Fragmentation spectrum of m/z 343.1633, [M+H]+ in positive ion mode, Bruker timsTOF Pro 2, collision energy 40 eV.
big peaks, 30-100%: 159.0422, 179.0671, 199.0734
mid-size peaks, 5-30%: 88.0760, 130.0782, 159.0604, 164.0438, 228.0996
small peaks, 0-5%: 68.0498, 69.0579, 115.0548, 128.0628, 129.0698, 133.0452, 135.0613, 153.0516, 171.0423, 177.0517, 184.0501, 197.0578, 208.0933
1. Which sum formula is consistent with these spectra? C17H21F3N2O2
2. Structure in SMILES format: O=C(CNC(c1cccc(C(F)(F)F)c1)C1CC1)N1CCOCC1
